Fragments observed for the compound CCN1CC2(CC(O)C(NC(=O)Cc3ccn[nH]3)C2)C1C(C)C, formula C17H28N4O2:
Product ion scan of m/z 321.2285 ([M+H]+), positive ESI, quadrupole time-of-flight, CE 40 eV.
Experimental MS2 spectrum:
178.159[41%] [C12H20N+]  168.139[18%] [C10H18NO+]  150.128[65%] [C10H16N+]  138.128[100%] [C9H16N+]  133.102[46%] [C10H13+]  126.067[22%] [C5H8N3O+]  109.040[83%] [C5H5N2O+]  105.070[45%] [C8H9+]  93.070[22%] [C7H9+]  91.055[28%] [C7H7+]  85.065[26%] [C5H9O+]  81.045[76%] [C4H5N2+]
CCS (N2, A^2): 181.9
